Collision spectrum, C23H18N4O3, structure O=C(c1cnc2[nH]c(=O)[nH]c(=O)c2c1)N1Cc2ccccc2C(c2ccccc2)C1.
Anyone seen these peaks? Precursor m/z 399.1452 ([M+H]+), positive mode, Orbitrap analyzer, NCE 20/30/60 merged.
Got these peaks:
peak_mz: 79.0291,91.0542,115.0542,147.0189,165.0296,178.0779,190.0248,193.1012,207.0516,208.1123,210.1280,399.1452
rel_int: 2.0,10.5,20.2,51.0,9.3,16.5,100.0,36.4,2.6,8.2,11.5,19.4
annotation: -,C7H7+,C9H7+,C7H3N2O2+,-,C14H10+,C8H4N3O3+,C15H13+,C8H7N4O3+,C15H14N+,C15H16N+,C23H19N4O3+
